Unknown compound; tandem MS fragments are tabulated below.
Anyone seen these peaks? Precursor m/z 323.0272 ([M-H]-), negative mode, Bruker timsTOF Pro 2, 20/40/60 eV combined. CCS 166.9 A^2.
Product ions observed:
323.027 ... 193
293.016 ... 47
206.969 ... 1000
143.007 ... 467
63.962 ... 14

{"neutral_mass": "324.0347", "neutral_losses": "CH2O (formaldehyde) to 293.016", "formula": "C11H14ClFN2O4S", "groups": "amide; alcohol; sulfonamide; benzene ring; aryl fluoride; aryl chloride", "smiles": "CNC(=O)C(CO)NS(=O)(=O)Cc1ccc(F)c(Cl)c1", "name": "2-[(3-chloro-4-fluorophenyl)methanesulfonamido]-3-hydroxy-N-methylpropanamide"}
